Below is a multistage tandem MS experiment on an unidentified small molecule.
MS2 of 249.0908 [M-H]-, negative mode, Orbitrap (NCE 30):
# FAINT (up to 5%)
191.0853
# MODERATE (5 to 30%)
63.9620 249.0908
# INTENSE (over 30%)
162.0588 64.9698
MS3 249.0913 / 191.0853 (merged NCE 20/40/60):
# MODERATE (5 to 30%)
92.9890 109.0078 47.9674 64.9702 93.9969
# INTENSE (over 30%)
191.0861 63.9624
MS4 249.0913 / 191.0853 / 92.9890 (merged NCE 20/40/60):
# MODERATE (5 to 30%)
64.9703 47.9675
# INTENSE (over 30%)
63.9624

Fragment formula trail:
C9H17N2O4S-, minus C2H2O2 gives C7H15N2O2S-, minus C6H12N gives CH3NO2S-
1. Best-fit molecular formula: C9H18N2O4S
2. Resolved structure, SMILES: S(=O)(=O)(N(C)CC(=O)O)N1CCCCC1C
